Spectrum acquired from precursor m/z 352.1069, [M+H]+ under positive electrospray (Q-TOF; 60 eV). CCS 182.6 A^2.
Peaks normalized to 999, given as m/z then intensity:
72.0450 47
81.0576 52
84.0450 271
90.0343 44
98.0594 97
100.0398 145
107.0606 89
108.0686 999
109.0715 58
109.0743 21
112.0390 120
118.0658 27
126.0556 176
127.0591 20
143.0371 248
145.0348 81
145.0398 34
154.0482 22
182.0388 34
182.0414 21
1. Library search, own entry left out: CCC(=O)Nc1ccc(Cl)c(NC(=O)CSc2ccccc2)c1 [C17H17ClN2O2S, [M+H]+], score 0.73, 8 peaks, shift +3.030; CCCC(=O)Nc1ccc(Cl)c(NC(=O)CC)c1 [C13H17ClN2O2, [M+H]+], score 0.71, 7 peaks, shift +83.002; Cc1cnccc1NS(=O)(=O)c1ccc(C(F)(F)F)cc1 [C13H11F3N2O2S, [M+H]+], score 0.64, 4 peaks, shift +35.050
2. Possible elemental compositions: C12H19F2N5OS2 (-0.8 ppm), C11H15F2N5O6 (+1.7 ppm), C16H18ClN3O4 (+3.0 ppm), C10H16F2N7O3P (-6.9 ppm), C9H14F5N5O4 (+8.6 ppm); 98 CHNOPSFCl formulas within 10 ppm
3. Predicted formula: C16H18ClN3O4
4. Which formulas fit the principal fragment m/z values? 143.0371 C6H8ClN2+; 126.0556 C6H8NO2+; 112.0390 C5H6NO2+; 107.0606 C6H7N2+; 100.0398 C4H6NO2+; 98.0594 C5H8NO+; 84.0450 C4H6NO+; 81.0576 C5H7N+
5. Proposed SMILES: CCC(=O)Nc1ccc(Cl)c(NC(=O)CCN2C(=O)CCC2=O)c1
